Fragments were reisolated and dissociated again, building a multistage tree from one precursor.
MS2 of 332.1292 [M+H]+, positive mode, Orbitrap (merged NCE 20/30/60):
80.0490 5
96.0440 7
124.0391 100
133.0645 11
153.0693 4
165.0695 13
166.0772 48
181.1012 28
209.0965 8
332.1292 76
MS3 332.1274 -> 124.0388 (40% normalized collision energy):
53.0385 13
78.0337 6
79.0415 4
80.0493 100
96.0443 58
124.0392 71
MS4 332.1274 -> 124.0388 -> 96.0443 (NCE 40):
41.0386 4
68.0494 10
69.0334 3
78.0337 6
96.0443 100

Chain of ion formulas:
C21H18NO3+ -(C15H12O)-> C6H6NO2+ -(CO)-> C5H6NO+
1. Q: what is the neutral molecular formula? C21H17NO3
2. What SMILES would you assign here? Cc1ccc(C(=O)C(OC(=O)c2ccncc2)c2ccccc2)cc1
3. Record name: 2-(4-methylphenyl)-2-oxo-1-phenylethyl isonicotinate
